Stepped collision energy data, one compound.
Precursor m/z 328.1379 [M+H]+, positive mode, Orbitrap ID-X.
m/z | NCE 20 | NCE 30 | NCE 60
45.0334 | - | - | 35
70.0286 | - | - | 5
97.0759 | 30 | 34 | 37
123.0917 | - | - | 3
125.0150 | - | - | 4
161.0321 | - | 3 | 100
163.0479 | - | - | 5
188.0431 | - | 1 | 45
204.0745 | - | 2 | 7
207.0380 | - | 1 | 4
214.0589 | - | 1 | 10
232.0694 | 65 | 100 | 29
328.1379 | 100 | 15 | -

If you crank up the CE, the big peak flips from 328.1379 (C14H17F3N5O+) to 161.0321 (C6H4F3N2+).
Q: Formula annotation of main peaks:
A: 232.0694 C9H9F3N3O+; 188.0431 C7H5F3N3+; 161.0321 C6H4F3N2+; 97.0759 C5H9N2+
Q: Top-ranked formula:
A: C14H16F3N5O
Q: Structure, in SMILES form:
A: Cc1cc(C)n(CCNC(=O)c2cc(C(F)(F)F)nc(C)n2)n1
